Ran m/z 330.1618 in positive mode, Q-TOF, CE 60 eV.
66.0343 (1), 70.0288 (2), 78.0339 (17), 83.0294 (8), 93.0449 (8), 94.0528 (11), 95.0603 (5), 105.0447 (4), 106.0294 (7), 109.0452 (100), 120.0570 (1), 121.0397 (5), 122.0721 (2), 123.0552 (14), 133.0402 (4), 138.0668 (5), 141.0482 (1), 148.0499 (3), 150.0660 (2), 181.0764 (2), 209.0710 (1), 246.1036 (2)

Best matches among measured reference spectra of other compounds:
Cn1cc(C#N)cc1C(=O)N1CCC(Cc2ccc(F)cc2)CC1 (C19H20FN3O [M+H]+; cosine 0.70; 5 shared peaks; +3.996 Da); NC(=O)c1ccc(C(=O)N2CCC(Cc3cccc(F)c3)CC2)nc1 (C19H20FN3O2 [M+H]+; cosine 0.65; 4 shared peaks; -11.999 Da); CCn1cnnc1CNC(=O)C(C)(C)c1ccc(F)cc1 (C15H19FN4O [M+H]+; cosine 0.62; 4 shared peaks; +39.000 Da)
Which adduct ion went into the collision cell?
[M+H]+
Monoisotopic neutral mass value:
329.1540
Write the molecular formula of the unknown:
C18H20FN3O2
Give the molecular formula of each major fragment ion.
133.0402 C7H5N2O+; 123.0552 C6H7N2O+; 121.0397 C6H5N2O+; 109.0452 C7H6F+; 95.0603 C5H7N2+; 94.0528 C5H6N2+; 93.0449 C5H5N2+; 78.0339 C5H4N+
Structural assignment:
c1(C(=O)NCc2ccc(F)cc2)ccc(NC(=O)C(C)(C)C)nc1
